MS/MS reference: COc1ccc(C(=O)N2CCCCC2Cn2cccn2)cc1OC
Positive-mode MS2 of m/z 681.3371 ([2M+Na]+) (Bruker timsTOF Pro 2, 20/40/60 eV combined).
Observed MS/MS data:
165.0555  6.4 | 175.0867  7.1 | 262.1422  11.7 | 352.1634  100.0
